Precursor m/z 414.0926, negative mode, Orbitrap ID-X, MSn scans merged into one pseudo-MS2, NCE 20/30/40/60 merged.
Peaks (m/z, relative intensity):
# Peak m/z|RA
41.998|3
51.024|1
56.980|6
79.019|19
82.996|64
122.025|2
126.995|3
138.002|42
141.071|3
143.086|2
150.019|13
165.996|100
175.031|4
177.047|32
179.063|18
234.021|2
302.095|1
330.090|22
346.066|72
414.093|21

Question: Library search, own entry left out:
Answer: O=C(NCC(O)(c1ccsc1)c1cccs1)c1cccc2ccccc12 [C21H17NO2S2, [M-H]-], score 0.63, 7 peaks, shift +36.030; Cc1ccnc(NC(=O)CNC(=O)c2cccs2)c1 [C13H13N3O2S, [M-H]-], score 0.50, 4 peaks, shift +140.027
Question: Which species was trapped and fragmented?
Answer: [M-H]-
Question: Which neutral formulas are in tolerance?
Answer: C10H22ClF4N7S2 (-1.0 ppm), C22H22ClNO3S (-2.4 ppm), C15H21F4N3O2S2 (-3.0 ppm), C11H17F3N7O5P (+4.3 ppm), C14H21Cl2F6N3 (-4.3 ppm); 106 CHNOPSFCl formulas within 5 ppm
Question: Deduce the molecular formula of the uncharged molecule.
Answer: C22H22ClNO3S
Question: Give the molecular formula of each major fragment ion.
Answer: 346.066 C18H17ClNO2S-; 165.996 C7H4NO2S-; 82.996 C4H3S-
Question: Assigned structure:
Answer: O=C(NCC(O)(c1ccsc1)c1ccco1)C1(c2ccc(Cl)cc2)CCCC1
